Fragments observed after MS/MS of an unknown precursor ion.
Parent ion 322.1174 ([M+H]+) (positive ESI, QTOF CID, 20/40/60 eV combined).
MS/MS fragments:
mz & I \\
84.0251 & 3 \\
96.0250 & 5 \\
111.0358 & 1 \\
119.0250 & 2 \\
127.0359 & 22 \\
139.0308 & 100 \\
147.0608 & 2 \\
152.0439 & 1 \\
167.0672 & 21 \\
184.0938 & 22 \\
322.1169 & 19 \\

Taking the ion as [M+H]+, the neutral mass is 322.1174 - 1.0073 = 321.1101 Da.
Neutral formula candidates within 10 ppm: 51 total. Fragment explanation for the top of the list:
C13H15F4N3O2 +0.3 ppm, 100%
C11H12FN9O2 +1.0 ppm, 100%
C14H19F3NO2P -1.3 ppm, 100%
C16H14F3N3O +3.8 ppm, 100%
C9H17FN7O3P -4.1 ppm, 100%
Candidates C16H14F3N3O and C13H15F4N3O2 explain the spectrum equally; C16H14F3N3O is correct (+3.8 ppm, RDBE 10).
Assign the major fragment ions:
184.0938 C10H12F2N+, loss of C6H3FN2O
167.0672 C10H9F2+, loss of C6H6FN3O
139.0308 C6H4FN2O+, loss of C10H11F2N
127.0359 C7H5F2+, loss of C9H10FN3O
Which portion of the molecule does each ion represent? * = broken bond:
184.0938 *N1CCCC1c1ccc(F)cc1F
167.0672 *CCCC(*)c1ccc(F)cc1F
139.0308 *C(=O)Nc1cncc(F)c1
127.0359 *C(*)c1ccc(F)cc1F
Formula C16H14F3N3O - structure O=C(Nc1cncc(F)c1)N1CCCC1c1ccc(F)cc1F.
